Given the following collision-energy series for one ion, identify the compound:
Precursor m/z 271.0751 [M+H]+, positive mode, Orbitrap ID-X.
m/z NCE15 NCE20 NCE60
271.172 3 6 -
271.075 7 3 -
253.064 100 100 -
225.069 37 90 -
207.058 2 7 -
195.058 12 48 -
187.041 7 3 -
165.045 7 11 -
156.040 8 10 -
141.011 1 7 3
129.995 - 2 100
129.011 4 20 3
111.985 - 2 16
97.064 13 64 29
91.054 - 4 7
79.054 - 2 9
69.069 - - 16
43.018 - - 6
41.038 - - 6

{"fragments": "253.064 C11H13N2O3S+, 225.069 C10H13N2O2S+, 195.058 C9H11N2OS+, 129.011 C4H5N2OS+, 111.985 C4H2NOS+, 97.064 C6H9O+, 69.069 C5H9+", "formula": "C11H14N2O4S", "smiles": "C1COCCC1(CNC(=O)c1cscn1)C(=O)O"}
